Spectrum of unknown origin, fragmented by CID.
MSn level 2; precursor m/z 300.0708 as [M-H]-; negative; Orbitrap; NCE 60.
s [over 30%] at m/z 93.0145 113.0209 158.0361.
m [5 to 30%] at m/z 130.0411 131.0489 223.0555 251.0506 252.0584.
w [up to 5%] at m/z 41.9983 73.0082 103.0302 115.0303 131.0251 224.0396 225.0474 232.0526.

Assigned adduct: [M-H]-. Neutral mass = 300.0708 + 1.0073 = 301.0781 Da.
5 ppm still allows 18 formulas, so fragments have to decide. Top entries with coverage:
C6H11ClF3N9 +0.9 ppm, 96%
C14H9F2N5O +1.9 ppm, 100%
C11H10F3N5O2 -1.9 ppm, 92%
C12H14F2N3O2P -3.6 ppm, 92%
Under C14H9F2N5O, m/z 41.9983 reads as CNO-; under C6H11ClF3N9 it has no valid formula.
Assigned: C14H9F2N5O; ppm error +1.9; rings + double bonds 12.
Consistent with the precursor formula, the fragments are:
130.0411 C7H4N3-, loss of C7H4F2N2O
113.0209 C6H3F2-, loss of C8H5N5O
93.0145 C6H2F-, loss of C8H6FN5O
73.0082 C6H-, loss of C8H7F2N5O
Substructures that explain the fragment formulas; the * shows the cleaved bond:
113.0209 *c1ccc(F)cc1F
73.0082 *c1ccc(*)cc1
What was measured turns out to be O=C(Nc1ccc(-n2cnnn2)cc1)c1ccc(F)cc1F, i.e. C14H9F2N5O.
